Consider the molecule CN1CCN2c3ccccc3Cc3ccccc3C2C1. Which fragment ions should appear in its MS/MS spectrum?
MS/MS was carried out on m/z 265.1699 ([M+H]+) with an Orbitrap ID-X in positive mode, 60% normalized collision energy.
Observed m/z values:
58.065 100 C3H8N+
70.065 13 C4H8N+
91.054 37 C7H7+
106.065 9 C7H8N+
115.054 13 C9H7+
117.070 9 C9H9+
118.065 22 C8H8N+
120.080 9 C8H10N+
130.065 9 C9H8N+
193.088 21 C14H11N+
208.112 17 C15H14N+
